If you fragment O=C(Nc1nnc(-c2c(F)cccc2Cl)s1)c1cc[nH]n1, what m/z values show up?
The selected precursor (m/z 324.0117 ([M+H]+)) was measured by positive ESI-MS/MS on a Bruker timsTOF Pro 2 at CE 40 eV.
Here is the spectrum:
75.002:39 95.025:501 154.994:28 156.002:77 171.013:44 187.974:112 212.969:58 229.996:999 230.995:111 255.975:175 324.013:35
CCS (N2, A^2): 164.2
